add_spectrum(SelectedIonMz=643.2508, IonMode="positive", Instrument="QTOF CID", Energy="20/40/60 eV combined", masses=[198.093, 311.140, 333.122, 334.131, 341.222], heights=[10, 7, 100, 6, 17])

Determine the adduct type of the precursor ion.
[2M+Na]+
Proposed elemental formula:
C18H18N2O3
Give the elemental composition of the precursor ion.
C36H36N4NaO6+
What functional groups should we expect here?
amide, benzene ring, pyridine, furan
Molecular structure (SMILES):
CCN(Cc1ccco1)C(=O)Cn1ccc(=O)c2ccccc21
